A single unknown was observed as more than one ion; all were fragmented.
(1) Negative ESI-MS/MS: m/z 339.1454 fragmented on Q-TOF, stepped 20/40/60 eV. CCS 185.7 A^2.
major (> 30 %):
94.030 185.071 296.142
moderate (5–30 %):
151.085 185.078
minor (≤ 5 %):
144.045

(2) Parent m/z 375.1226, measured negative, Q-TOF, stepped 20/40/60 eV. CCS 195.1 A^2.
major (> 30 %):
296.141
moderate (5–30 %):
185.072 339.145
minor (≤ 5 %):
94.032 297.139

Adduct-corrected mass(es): 340.1527 from 339.1454 as [M-H]-; 340.1532 from 375.1226 as [M+Cl]-.
{"formula": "C18H20N4O3", "fragments": "from the [M+Cl]- precursor, 339.145 C18H19N4O3-; 296.141 C17H18N3O2-; 185.072 C11H9N2O-", "smiles": "NC(=O)N1CCCC(C(=O)Nc2cccc(Oc3ccncc3)c2)C1", "name": "N3-[3-(pyridin-4-yloxy)phenyl]piperidine-1,3-dicarboxamide"}
